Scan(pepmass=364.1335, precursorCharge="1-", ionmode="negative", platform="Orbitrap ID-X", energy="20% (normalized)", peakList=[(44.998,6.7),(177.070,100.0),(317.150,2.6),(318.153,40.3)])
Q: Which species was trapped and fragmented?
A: [M-H]-
Q: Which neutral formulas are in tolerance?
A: C17H23N3O4S (-0.4 ppm), C12H24ClN7O2S (+1.9 ppm), C18H16FN7O (+2.0 ppm), C13H26ClF2NO6 (-2.5 ppm); 47 CHNOPSFCl formulas within 5 ppm
Q: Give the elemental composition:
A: C17H23N3O4S
Q: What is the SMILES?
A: Cc1oc2ccccc2c1CNC(=O)N1CCC(CS(N)(=O)=O)CC1
